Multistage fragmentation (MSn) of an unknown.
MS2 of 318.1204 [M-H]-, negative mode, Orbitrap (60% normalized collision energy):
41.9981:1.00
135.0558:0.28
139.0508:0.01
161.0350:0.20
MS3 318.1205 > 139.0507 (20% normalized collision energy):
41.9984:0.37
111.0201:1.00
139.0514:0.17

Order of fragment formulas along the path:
C14H16N5O4- -(C8H9N3O2)-> C6H7N2O2-
Question: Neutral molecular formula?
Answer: C14H17N5O4
Question: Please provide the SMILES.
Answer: NC(=O)NC(=O)c1cccc(NC(=O)CN2CCCNC2=O)c1
